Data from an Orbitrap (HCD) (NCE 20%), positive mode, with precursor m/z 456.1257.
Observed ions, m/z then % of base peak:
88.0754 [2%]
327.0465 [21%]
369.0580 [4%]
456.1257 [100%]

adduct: [M+H]+
formula: C22H22ClN5O2S
fragments: 369.0580 C18H14ClN4OS+; 327.0465 C16H12ClN4S+
class: Organoheterocyclic compounds / Thienodiazepines
smiles: C1COCCN1C(=O)CCc1cc2c(s1)-n1c(C)nnc1CN=C2c1ccccc1Cl
name: Apafant
